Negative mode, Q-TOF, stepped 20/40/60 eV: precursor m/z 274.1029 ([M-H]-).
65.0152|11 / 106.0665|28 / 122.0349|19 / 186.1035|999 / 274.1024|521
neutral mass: 275.1092
formula: C14H17N3OS
fragments: 186.1035 C11H12N3-
rdbe: 8
name: N-[3-methyl-1-(4-methylphenyl)-1H-pyrazol-5-yl]-2-(methylsulfanyl)acetamide
smiles: CSCC(=O)Nc1cc(C)nn1-c1ccc(C)cc1
